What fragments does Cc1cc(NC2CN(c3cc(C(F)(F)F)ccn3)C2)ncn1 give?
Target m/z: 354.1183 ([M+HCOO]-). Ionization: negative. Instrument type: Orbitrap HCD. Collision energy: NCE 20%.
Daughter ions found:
strong (>30%): 308.1130
medium (5-30%): 44.9977 288.1069
weak (<5%): 108.0562 268.1002 248.0944
